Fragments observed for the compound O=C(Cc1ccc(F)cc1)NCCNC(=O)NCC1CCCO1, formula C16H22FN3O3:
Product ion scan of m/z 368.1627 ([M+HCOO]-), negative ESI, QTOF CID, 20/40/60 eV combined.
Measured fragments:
<pre>
Masse 109.0462, Int. 392
Masse 195.0940, Int. 789
Masse 221.0731, Int. 87
Masse 322.1578, Int. 999
Masse 368.1636, Int. 54
</pre>
